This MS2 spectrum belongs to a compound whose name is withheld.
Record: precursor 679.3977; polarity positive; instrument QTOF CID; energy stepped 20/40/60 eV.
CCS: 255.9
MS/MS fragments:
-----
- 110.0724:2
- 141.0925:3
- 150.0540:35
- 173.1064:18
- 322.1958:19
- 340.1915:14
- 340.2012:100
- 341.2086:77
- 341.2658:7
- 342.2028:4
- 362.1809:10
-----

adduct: [2M+H]+
formula: C20H25N3O2
smiles: CCC1CN(c2ccccc2)CCN1C(=O)c1ncc(C)cc1OC
